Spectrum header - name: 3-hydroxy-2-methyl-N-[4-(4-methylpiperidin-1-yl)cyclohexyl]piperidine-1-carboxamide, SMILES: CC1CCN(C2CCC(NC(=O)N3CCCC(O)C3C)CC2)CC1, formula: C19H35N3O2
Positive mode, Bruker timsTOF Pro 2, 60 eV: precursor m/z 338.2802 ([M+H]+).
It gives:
abundant: 98.097, 100.112
less abundant: 81.070, 99.081, 223.181, 79.054, 116.108, 70.065
low abundance: 86.060, 96.081
